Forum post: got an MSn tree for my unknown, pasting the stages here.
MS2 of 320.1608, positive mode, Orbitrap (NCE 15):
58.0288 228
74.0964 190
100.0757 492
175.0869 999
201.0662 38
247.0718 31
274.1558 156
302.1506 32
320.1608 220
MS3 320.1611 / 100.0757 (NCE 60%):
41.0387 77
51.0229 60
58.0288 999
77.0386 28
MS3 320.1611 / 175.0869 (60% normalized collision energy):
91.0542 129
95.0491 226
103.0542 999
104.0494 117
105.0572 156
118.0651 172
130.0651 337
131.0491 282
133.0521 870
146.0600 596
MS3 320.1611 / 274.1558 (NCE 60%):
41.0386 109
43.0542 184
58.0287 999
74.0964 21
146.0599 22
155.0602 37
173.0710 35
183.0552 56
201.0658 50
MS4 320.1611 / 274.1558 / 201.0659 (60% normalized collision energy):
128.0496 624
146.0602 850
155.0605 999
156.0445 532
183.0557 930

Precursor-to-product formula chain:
C16H22N3O4+, minus C11H12N2O3 gives C5H10NO+
C16H22N3O4+, minus C6H11NO3 gives C10H11N2O+
C16H22N3O4+, minus CH2O2 gives C15H20N3O2+, minus C4H11N gives C11H9N2O2+
{"adduct": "[M+H]+", "formula": "C16H21N3O4", "smiles": "CC(C)N(C)C(=O)NC(Cc1c[nH]c2ccc(O)cc12)C(=O)O"}
